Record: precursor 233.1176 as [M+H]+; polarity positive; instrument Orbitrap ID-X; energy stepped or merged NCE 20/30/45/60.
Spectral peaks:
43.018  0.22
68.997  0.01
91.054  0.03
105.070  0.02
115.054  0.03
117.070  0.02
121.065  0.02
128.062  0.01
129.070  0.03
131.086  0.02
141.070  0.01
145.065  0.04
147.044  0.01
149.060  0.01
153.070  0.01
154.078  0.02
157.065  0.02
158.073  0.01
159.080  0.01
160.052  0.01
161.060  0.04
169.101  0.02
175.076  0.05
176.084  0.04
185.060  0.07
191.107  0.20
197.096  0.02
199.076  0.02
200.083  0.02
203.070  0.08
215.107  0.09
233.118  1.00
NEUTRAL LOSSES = H2O (water) to 215.107
DIAGNOSTIC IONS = 91.054 = benzyl/tropylium
FORMULA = C14H16O3
RDBE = 7
NP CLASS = Terpenoids; Meroterpenoids; Merohemiterpenoids
NAME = Encecalin
SMILES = COc1cc2c(cc1C(C)=O)C=CC(C)(C)O2
